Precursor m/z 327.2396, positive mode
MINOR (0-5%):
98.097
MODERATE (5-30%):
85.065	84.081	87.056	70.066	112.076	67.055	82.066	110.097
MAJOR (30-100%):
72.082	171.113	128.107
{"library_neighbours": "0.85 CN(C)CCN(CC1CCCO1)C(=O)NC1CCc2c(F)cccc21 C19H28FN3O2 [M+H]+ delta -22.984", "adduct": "[M+H]+", "formula": "C16H30N4O3", "fragments": "171.113 C8H15N2O2+; 128.107 C7H14NO+; 112.076 C6H10NO+; 85.065 C5H9O+; 84.081 C5H10N+; 72.082 C4H10N+; 70.066 C4H8N+; 67.055 C5H7+", "groups": "lactam, tertiary amine, urea", "smiles": "O=C1CCC(NC(=O)N(CCN(C)C)CC2CCCO2)C(C)N1", "instrument": "Bruker timsTOF Pro 2", "collision_energy": "60 eV", "ccs": "179.9"}
